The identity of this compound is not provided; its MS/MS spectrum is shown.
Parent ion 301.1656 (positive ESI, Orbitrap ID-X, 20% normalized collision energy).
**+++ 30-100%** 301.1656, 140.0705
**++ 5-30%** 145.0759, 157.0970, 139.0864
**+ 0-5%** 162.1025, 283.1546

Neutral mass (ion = [M+H]+): 301.1656 - 1.0073 = 300.1583 Da.
5 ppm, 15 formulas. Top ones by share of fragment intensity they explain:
C16H20N4O2 -1.0 ppm, 100%
C9H20N10S -3.3 ppm, 30%
C9H17FN10O +4.1 ppm, 35%
C13H21FN4O3 -4.8 ppm, 72%
In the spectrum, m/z 283.1546 is attributed to C16H19N4O+ from C16H20N4O2, which C13H21FN4O3 cannot reproduce.
The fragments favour C16H20N4O2 (-1.0 ppm; RDBE 9).
Annotated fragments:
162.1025 C9H12N3+, loss of C7H9NO2
157.0970 C7H13N2O2+, loss of C9H8N2
145.0759 C9H9N2+, loss of C7H12N2O2
140.0705 C7H10NO2+, loss of C9H11N3
139.0864 C7H11N2O+, loss of C9H10N2O
Bond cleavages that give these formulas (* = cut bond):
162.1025 *NC(C)c1nc2ccccc2[nH]1
157.0970 *NC(=O)C1CCN(C)C(=O)C1
145.0759 *C(C)c1nc2ccccc2[nH]1
140.0705 *C(=O)C1CCN(C)C(=O)C1
The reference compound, c1ccc2nc(C(C)NC(=O)C3CCN(C)C(=O)C3)[nH]c2c1, has the formula C16H20N4O2.
